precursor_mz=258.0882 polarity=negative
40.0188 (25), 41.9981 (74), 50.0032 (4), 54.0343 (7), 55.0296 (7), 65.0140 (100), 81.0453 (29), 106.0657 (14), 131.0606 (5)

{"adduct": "[M-H]-", "neutral_mass": "259.0957", "candidate_formulas": "C13H13N3O3 (-0.8 ppm), C10H17ClF3NO (+1.5 ppm), C6H19ClN5O2P (-3.9 ppm), C7H19Cl2N5O (-4.6 ppm); 10 CHNOPSFCl formulas within 5 ppm", "formula": "C13H13N3O3", "fragments": "106.0657 C7H8N-, 81.0453 C4H5N2-, 65.0140 C3HN2-, 41.9981 CNO-", "smiles": "C(=O)(O)c1cc(C(=O)Nc2ccc(C)cc2)n(C)n1", "instrument": "Orbitrap ID-X", "collision_energy": "NCE 60"}
